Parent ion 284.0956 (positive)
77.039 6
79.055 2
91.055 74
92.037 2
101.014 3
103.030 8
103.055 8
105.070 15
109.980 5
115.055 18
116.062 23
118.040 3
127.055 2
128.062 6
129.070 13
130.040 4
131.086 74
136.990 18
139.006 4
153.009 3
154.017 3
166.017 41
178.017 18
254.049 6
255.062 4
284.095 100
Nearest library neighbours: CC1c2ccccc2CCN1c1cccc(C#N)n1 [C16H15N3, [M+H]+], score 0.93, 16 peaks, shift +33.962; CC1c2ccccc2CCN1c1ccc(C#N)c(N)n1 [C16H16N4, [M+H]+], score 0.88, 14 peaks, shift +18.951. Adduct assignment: [M+H]+. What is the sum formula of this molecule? C16H14ClN3. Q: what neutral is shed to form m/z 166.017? C9H10. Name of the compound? 5-chloro-6-(1-methyl-1,2,3,4-tetrahydroisoquinolin-2-yl)pyridine-3-carbonitrile. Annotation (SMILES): CC1c2ccccc2CCN1c1ncc(C#N)cc1Cl. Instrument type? Bruker timsTOF Pro 2. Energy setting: 20/40/60 eV combined. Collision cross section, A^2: 165.9.
